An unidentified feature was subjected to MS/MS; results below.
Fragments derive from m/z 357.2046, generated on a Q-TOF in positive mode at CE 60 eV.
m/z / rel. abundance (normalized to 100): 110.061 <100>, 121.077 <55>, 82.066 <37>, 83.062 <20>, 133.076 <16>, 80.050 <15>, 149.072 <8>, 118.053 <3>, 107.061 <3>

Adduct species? [M+H]+. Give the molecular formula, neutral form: C18H24N6O2. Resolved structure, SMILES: Cc1nc(C)c(C(=O)NCC2CC(=O)N(C)C2c2nccn2C)nc1C.
